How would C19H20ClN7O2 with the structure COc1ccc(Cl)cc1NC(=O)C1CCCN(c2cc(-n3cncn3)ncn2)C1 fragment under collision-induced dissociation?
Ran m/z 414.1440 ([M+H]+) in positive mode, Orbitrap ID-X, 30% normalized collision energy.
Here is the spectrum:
94.0650(21) C6H8N+|229.1200(450) C11H13N6+|230.1041(31)|257.1149(1000) C12H13N6O+|387.1341(61)|414.1446(122) C19H21ClN7O2+.
